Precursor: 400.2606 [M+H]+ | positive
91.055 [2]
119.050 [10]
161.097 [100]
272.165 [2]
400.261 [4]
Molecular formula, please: C23H33N3O3. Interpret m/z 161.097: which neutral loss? C12H21N3O2. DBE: 9. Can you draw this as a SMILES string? CC1(C)Cc2cccc(CN3CCC(C(=O)N4CCC(C(N)=O)CC4)CC3)c2O1. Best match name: 1-{1-[(2,2-dimethyl-2,3-dihydro-1-benzofuran-7-yl)methyl]piperidine-4-carbonyl}piperidine-4-carboxamide. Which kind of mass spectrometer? Bruker timsTOF Pro 2. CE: 40 eV. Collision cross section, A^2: 199.2.
